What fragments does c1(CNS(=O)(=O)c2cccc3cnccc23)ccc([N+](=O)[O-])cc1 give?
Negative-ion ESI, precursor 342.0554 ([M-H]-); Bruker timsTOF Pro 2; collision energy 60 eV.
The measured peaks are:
strong (>30%): 128.0501
medium (5-30%): 122.0248 [C6H4NO2-] 144.0441 101.0387 92.0254 118.0290 [C7H4NO-]
weak (<5%): 141.0464 74.0019 [C5N-] 151.0510 [C7H7N2O2-]
CCS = 174.5
